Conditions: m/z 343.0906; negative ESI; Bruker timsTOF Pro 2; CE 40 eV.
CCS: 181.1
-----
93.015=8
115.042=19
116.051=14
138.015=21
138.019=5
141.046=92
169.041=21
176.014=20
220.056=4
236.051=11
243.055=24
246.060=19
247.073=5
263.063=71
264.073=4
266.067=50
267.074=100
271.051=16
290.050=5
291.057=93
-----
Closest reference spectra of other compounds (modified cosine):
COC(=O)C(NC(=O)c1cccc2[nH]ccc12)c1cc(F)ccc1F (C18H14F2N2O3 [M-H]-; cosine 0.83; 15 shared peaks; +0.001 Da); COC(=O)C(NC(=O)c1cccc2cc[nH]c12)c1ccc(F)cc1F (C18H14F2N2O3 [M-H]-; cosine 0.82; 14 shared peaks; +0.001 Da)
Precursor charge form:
[M-H]-
Molecule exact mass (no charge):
344.0972
Q: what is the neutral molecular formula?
C18H14F2N2O3
Parent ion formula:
C18H13F2N2O3-
Annotated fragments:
291.057 C17H8FN2O2-, 271.051 C17H7N2O2-, 267.074 C16H9F2N2-, 263.063 C16H8FN2O-, 243.055 C16H7N2O-, 169.041 C10H5N2O-, 141.046 C9H5N2-, 138.015 C7H2F2N-
Identify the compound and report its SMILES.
COC(=O)C(NC(=O)c1cccc2[nH]ccc12)c1ccc(F)cc1F
